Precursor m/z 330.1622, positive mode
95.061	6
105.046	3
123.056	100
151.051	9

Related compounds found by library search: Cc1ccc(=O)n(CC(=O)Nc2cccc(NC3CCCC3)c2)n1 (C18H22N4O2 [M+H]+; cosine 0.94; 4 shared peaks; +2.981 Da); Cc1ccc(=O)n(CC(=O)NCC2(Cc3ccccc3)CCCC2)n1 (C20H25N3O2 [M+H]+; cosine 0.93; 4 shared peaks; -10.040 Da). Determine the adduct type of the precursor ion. [M+H]+. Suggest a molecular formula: C18H20FN3O2. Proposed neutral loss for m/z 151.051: C11H14FN. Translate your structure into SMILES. n1(CC(=O)N(c2ccc(F)cc2)C2CCCC2)nc(C)ccc1=O. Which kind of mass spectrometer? Bruker timsTOF Pro 2. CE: 40 eV. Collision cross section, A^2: 175.7.
